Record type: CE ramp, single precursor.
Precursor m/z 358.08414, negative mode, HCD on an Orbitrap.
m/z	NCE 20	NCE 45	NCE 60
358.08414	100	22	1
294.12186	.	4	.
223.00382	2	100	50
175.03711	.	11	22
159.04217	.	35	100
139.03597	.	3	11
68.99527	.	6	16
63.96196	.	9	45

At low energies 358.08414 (C15H15F3N3O2S-) dominates the spectrum; 159.04217 (C8H6F3-) does so at high energies.
ADDUCT	[M-H]-
FRAGMENTS	159.04217 C8H6F3-; 139.03597 C8H5F2-; 68.99527 CF3-; 63.96196 O2S-
FORMULA	C15H16F3N3O2S
SMILES	O=S(=O)(Nc1cnn2c1CCCC2)c1ccc(CC(F)(F)F)cc1
